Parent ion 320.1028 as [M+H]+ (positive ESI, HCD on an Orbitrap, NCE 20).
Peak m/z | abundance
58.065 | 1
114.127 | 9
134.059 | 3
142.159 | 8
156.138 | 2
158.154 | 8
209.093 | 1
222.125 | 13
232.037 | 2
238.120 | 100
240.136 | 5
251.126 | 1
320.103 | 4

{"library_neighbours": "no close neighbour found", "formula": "C9H23NO7P2", "smiles": "CCCCCN(C)CCC(O)(P(=O)(O)O)P(=O)(O)O", "name": "Ibandronic Acid"}
